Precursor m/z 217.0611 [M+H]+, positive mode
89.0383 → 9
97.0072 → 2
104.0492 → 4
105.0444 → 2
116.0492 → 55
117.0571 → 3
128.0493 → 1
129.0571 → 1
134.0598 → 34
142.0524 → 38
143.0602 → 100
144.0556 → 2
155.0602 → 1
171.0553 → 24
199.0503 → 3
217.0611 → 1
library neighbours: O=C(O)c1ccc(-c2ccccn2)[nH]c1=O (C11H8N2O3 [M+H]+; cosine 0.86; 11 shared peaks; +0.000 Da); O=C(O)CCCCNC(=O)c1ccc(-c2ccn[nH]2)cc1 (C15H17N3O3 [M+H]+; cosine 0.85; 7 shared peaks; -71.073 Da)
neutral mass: 216.0535
candidate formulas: C11H8N2O3 (+1.5 ppm), C5H14Cl2N4O (-3.0 ppm), C8H9FN2O4 (-3.8 ppm); 6 CHNOPSFCl formulas within 5 ppm
formula: C11H8N2O3
fragments: 171.0553 C10H7N2O+, 143.0602 C9H7N2+, 142.0524 C9H6N2+
smiles: O=C(O)c1ccc(-c2cccnc2)[nH]c1=O
instrument: Orbitrap ID-X
collision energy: NCE 60%
